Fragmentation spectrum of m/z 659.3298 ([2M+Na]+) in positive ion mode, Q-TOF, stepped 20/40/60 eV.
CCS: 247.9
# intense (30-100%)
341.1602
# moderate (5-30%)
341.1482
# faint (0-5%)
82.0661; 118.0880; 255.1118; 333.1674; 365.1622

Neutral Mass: 318.1692
Formula: C16H22N4O3
Precursor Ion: C32H44N8NaO6+
Rdbe: 8
Smiles: C1CCCC(c2nc(COC)n[nH]2)N1C(=O)c1c(C)coc1C
